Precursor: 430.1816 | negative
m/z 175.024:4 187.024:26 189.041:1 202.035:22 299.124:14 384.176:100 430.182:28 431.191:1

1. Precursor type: [M+HCOO]-
2. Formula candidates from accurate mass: C16H22F3N7O (-1.0 ppm), C19H32NO3PS (-1.7 ppm), C13H23N9O5 (+3.1 ppm), C13H26ClF2N7O2 (+7.6 ppm); 73 CHNOPSFCl formulas within 10 ppm
3. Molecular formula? C16H22F3N7O
4. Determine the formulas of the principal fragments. 384.176 C16H21F3N7O-; 299.124 C12H14F3N6-; 202.035 C6H3F3N5-; 187.024 C6H2F3N4-
5. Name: N-(propan-2-yl)-2-{4-[3-(trifluoromethyl)-[1,2,4]triazolo[4,3-b]pyridazin-6-yl]-1,4-diazepan-1-yl}acetamide
6. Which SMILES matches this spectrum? CC(C)NC(=O)CN1CCCN(c2ccc3nnc(C(F)(F)F)n3n2)CC1
7. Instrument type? Bruker timsTOF Pro 2
8. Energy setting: stepped 20/40/60 eV
9. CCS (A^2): 193.2
